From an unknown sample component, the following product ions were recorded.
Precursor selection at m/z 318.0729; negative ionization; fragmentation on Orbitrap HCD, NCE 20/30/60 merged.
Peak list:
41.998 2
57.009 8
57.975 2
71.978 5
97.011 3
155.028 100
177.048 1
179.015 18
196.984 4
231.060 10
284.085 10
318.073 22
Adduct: [M-H]-
Formula: C15H17N3OS2
Smiles: C(=O)(NNC(=S)NC(C)c1ccccc1)c1csc(C)c1
